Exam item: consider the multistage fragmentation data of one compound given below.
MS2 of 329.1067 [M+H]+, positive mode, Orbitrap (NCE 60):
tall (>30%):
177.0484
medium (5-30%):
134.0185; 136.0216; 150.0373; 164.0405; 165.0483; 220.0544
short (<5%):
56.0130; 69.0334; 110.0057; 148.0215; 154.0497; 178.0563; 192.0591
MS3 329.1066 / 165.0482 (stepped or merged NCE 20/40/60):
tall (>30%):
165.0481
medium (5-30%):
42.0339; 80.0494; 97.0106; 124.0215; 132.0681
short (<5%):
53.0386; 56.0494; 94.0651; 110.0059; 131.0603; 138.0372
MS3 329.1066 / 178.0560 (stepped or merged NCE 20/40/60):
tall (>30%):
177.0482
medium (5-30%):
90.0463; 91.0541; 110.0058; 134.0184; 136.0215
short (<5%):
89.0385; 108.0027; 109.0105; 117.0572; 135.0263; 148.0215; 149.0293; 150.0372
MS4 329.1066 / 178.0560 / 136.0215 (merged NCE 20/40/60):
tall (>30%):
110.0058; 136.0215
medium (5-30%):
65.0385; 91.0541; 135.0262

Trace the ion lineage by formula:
C16H17N4O2S+, minus C8H8N2O2 gives C8H9N2S+
C16H17N4O2S+, minus C7H7N2O2 gives C9H10N2S+, minus C2H4N gives C7H6NS+
1. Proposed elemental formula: C16H16N4O2S
2. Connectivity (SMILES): c1(CNC(=O)c2cc(C3CC3)on2)cc(-c2cccs2)nn1C
